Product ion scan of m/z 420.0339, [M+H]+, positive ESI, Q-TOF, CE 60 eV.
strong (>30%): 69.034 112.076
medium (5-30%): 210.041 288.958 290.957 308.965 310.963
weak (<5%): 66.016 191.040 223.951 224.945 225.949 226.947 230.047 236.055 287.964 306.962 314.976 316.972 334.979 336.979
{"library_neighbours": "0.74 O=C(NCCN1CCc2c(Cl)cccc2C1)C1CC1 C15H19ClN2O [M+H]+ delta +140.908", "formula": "C16H14BrF4N3O", "groups": "amide; benzene ring; pyridine; trifluoromethyl; aryl fluoride; aryl bromide", "smiles": "FC(F)(F)c1cc(NCCNC(=O)C2CC2)c2cc(Br)cc(F)c2n1"}
